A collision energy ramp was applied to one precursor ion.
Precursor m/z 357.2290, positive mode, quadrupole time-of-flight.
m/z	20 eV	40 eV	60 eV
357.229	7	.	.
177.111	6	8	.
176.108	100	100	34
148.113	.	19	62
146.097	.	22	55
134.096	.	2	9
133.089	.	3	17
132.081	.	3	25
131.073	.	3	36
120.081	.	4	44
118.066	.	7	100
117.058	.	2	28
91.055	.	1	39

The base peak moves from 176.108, C11H14NO+, at the lowest energy to 118.066, C8H8N+, at the highest.
Which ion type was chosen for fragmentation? [M+H]+. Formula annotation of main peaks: 176.108 C11H14NO+, 148.113 C10H14N+, 146.097 C10H12N+, 133.089 C9H11N+, 132.081 C9H10N+, 131.073 C9H9N+, 120.081 C8H10N+, 118.066 C8H8N+. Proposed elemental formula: C20H28N4O2. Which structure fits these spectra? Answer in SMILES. O1CCN(c2ccccc2CNC2CC(Cn3cccn3)CC2O)CC1. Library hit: rac-(1R,2R)-2-({[2-(morpholin-4-yl)phenyl]methyl}amino)-4-[(1H-pyrazol-1-yl)methyl]cyclopentan-1-ol.
